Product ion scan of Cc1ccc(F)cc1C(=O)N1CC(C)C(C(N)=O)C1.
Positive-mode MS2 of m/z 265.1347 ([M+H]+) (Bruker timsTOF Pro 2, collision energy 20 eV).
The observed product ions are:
<109.0455, 54> C7H6F+
<137.0403, 1000> C8H6FO+
<248.1095, 76> C14H15FNO2+
<265.1355, 217> C14H18FN2O2+
